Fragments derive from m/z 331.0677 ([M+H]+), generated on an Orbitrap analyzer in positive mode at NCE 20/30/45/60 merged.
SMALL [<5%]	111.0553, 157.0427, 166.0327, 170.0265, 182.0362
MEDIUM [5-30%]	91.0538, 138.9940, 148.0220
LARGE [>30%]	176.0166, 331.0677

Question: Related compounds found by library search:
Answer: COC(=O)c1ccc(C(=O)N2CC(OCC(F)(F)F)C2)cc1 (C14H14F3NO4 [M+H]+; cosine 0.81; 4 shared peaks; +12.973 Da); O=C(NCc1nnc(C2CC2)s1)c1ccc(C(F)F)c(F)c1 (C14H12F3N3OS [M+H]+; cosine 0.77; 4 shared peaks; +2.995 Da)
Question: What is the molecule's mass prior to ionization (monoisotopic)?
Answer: 330.0609
Question: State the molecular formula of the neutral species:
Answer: C15H14N4OS2
Question: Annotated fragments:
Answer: 176.0166 C9H6NOS+, 148.0220 C8H6NS+
Question: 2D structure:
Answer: Cc1nc2ccc(C(=O)Nc3c4c(nn3C)CSC4)cc2s1
